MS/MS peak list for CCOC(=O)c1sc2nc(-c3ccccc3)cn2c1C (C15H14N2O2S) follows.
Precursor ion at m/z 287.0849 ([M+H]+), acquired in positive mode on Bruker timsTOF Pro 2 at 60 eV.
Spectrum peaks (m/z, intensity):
215.064; 29 <C12H11N2S+> / 187.045; 29 / 176.041; 42 / 169.077; 27 / 148.022; 39 / 143.061; 57 / 142.053; 24 / 117.058; 76 / 116.050; 54 / 103.055; 100 / 91.055; 67 / 77.039; 41 <C6H5+>
